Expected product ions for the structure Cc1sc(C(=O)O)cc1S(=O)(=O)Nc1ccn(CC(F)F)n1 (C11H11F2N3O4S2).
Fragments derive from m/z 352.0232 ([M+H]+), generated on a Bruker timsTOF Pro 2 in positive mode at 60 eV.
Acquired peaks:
intense [>30%]: 96.0561, 96.0603, 220.0191
moderate [5-30%]: 97.0115, 99.0337, 104.0495, 125.0080, 146.0538, 151.0341, 158.0412, 172.0237, 177.0343, 185.0832, 189.0320, 200.0270, 210.0817, 240.0381, 284.0314
